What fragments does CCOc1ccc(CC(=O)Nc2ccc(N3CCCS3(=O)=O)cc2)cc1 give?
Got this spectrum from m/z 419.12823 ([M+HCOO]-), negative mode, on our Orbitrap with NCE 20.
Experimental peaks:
'44.99767' '0.38'
'63.96187' '1.00'
'64.96965' '0.05'
'94.98032' '0.04'
'307.14465' '0.03'
'309.16006' '0.07'
'373.12271' '0.44'
